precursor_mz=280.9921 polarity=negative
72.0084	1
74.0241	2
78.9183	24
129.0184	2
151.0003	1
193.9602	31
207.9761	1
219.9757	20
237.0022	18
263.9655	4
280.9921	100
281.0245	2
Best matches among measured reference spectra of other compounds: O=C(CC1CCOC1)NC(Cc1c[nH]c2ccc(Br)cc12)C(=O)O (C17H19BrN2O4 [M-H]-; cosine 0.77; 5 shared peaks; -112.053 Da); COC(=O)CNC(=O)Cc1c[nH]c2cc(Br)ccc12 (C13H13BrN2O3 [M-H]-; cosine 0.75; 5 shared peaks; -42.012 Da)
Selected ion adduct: [M-H]-
Elemental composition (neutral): C11H11BrN2O2
Which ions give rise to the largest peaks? 263.9655 C11H7BrNO2-; 237.0022 C10H10BrN2-; 219.9757 C10H7BrN-; 193.9602 C8H5BrN-; 78.9183 Br-
Structure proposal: NC(Cc1c[nH]c2cc(Br)ccc12)C(=O)O
MS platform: Orbitrap ID-X
CE: 20% (normalized)
